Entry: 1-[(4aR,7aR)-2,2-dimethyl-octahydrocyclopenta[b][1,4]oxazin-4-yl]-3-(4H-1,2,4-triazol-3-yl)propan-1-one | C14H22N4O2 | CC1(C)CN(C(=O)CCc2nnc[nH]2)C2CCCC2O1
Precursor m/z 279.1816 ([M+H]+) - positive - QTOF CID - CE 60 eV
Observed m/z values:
m/z 69.0448 [4]  70.0403 [2](C2H4N3+)  72.0807 [5](C4H10N+)  96.0559 [100](C4H6N3+)  124.0505 [5](C5H6N3O+).
CCS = 167.1
